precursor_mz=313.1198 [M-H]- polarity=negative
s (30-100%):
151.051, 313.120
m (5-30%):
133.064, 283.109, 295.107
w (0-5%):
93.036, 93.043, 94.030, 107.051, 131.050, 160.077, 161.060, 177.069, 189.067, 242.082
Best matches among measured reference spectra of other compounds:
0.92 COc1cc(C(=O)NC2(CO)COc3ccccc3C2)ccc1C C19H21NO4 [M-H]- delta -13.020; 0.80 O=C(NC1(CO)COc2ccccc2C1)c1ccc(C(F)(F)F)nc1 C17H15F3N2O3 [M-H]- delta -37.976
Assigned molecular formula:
C17H18N2O4
Product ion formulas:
295.107 C17H15N2O3-; 283.109 C16H15N2O3-; 151.051 C7H7N2O2-; 133.064 C9H9O-; 131.050 C9H7O-
Which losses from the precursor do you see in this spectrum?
H2O (water) to 295.107; CH2O (formaldehyde) to 283.109
Count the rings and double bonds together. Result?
10
Structure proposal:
COc1ncccc1C(=O)NC1(CO)COc2ccccc2C1
Instrument:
Bruker timsTOF Pro 2
Which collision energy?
stepped 20/40/60 eV
Collision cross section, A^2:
175.5
